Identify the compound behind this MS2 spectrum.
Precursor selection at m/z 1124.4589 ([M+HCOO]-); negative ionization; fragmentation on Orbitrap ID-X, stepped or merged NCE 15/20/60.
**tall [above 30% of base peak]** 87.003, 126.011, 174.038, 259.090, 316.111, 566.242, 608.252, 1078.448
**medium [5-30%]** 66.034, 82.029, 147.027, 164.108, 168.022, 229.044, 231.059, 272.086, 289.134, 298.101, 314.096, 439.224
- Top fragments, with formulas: 1078.448 C57H69ClN7O10S-; 259.090 C14H15N2OS-; 126.011 C6H5ClN-
- Fragment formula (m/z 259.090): C14H15N2OS-
- Losses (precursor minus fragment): CH2O2 (formic acid from the adduct) to 1078.448
- Formula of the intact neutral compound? C57H70ClN7O10S
- Functional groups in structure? amide, alcohol, aniline nitrogen, benzene ring, pyrrolidine, thiazole, aryl chloride
- Write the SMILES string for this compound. Cc1ncsc1-c1ccc(CNC(=O)C2CC(O)CN2C(=O)C(NC(=O)COCCOCCOCCOCCNC(=O)c2ccc(-c3ccc4c(c3)C(Nc3ccc(Cl)cc3)CC(C)N4C(C)=O)cc2)C(C)(C)C)cc1
- Chemical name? MZP-55
